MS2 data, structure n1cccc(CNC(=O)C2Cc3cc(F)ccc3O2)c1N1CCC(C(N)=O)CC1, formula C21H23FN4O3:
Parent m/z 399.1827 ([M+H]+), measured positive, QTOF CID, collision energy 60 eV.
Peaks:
TALL (over 30%): 173.1081 | MEDIUM (5 to 30%): 92.0500 [C6H6N+]	107.0610	108.0687 [C6H8N2+]	109.0454 [C7H6F+]	109.0764 [C6H9N2+]	110.0606 [C6H8NO+]	121.0767	145.0768	161.1081	171.0923	189.1029 | SHORT (up to 5%): 80.0504	132.0689	133.0770	158.0841 [C10H10N2+]
